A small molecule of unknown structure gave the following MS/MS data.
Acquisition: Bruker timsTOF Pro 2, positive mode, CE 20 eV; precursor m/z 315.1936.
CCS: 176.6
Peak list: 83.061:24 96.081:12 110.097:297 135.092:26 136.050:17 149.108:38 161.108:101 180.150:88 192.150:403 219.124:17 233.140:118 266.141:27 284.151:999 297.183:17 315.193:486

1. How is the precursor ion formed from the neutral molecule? [M+H]+
2. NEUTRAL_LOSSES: CH5N (methylamine) to 284.151
3. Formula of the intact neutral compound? C16H22N6O
4. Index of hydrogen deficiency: 9
5. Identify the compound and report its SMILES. C1CCN(C)C(c2ccnn2C)C1CNC(=O)c1cnccn1
